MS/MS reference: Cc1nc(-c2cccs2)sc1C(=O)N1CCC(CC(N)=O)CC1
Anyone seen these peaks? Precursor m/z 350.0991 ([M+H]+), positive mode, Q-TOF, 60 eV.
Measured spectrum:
<pre>
1) 70.9951 | 18
2) 79.0541 | 5 (C6H7+)
3) 81.0698 | 8 (C6H9+)
4) 82.0651 | 11 (C5H8N+)
5) 84.0811 | 5 (C5H10N+)
6) 110.0064 | 27 (C5H4NS+)
7) 126.9676 | 100
8) 136.0218 | 3
9) 138.9675 | 25
10) 179.9942 | 40 (C8H6NS2+)
11) 207.9891 | 12 (C9H6NOS2+)
</pre>
